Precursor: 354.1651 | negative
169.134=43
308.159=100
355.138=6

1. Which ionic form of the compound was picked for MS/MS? [M+HCOO]-
2. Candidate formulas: C13H22F3N3O2 (+1.6 ppm), C18H25ClFN (+3.0 ppm), C15H23N3O4 (-6.3 ppm), C19H20FN3 (+9.0 ppm); 18 CHNOPSFCl formulas within 10 ppm
3. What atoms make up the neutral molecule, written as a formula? C13H22F3N3O2
4. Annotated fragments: 308.159 C13H21F3N3O2-, 169.134 C9H17N2O-
5. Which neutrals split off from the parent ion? CH2O2 (formic acid from the adduct) to 308.159
6. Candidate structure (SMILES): CC(C)C(=O)N1CCCN(C(=O)NC(C)C(F)(F)F)CC1
7. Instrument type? Bruker timsTOF Pro 2
8. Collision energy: 20 eV
9. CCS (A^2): 176.3
